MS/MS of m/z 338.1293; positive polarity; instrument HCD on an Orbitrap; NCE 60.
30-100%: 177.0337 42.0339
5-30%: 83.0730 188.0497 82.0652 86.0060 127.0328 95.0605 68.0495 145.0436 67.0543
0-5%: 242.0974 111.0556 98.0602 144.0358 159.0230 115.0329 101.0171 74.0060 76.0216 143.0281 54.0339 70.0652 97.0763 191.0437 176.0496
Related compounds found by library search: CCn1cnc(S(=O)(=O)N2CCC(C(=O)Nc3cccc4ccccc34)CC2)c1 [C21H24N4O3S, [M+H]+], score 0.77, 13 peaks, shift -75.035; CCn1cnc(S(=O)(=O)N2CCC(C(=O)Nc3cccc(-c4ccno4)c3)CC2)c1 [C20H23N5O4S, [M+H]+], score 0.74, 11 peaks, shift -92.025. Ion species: [M+H]+. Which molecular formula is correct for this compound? C14H19N5O3S. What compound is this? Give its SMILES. Cc1nc(S(=O)(=O)N2CCCC(Oc3ncccn3)C2)cn1C.
